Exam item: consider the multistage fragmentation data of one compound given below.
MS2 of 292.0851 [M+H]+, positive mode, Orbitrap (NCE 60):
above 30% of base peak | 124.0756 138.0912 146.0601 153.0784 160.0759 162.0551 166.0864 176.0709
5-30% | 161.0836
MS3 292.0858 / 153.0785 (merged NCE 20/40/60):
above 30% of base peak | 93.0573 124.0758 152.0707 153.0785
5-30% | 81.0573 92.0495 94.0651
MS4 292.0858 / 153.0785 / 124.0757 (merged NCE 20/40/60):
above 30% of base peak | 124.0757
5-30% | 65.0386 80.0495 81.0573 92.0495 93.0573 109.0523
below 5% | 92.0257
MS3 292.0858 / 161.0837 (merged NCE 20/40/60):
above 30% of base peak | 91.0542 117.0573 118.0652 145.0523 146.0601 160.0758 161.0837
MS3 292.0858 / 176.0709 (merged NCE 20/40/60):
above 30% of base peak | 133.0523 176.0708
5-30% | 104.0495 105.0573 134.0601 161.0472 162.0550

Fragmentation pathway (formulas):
C11H18NO6S+, minus C3H7O4S gives C8H11NO2+, minus CHO gives C7H10NO+
C11H18NO6S+, minus CH7O5S gives C10H11NO+
C11H18NO6S+, minus CH8O4S gives C10H10NO2+
formula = C11H17NO6S
smiles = COc1cc(NCC(O)CS(=O)(=O)O)cc(OC)c1
